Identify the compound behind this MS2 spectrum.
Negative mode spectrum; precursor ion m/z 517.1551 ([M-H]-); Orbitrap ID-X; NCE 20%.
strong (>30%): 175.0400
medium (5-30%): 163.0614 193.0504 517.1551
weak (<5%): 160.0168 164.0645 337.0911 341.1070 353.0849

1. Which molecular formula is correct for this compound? C22H30O14
2. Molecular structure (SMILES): COc1cc(C=CC(=O)OC2C(O)C(CO)OC2(CO)OC2OC(CO)C(O)C(O)C2O)ccc1O
3. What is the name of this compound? Sibiricose A5
4. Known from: Polygala tenuifolia, Polygala sibirica, Polygala arillata
